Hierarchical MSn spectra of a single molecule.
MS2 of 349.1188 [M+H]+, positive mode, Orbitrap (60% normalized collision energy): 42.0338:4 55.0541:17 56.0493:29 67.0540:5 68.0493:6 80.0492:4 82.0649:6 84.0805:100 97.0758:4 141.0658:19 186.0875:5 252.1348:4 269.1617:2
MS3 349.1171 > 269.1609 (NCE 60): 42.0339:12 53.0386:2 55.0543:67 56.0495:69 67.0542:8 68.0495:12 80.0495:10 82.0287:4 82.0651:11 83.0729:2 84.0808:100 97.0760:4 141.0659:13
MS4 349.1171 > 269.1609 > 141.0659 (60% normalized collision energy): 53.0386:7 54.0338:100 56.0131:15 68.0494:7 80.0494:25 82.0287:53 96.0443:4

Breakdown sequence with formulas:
C12H21N4O6S+ -(O3S)-> C12H21N4O3+ -(C6H12N2O)-> C6H9N2O2+
Formula: C12H20N4O6S
Class: Organic acids and derivatives / Carboxylic acids and derivatives
Smiles: O=C(NC1CCNCC1)C1CCC2CN1C(=O)N2OS(=O)(=O)O
Name: Relebactam
